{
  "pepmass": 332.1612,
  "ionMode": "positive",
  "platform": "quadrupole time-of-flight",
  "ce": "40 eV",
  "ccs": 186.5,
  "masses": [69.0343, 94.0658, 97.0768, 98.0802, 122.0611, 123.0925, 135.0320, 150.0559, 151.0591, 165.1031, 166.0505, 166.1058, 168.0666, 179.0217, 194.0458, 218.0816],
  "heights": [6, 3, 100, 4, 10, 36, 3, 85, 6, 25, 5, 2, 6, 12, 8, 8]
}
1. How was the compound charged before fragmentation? [M+H]+
2. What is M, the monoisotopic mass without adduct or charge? 331.1532
3. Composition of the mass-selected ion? C17H22N3O4+
4. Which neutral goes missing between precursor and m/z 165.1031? C8H9NO3
5. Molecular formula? C17H21N3O4
6. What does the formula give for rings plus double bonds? 9
7. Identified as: 4-[3-(3,5-dimethyl-1H-pyrazol-1-yl)butanamido]-3-methoxybenzoic acid
8. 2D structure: COc1cc(C(=O)O)ccc1NC(=O)CC(C)n1nc(C)cc1C
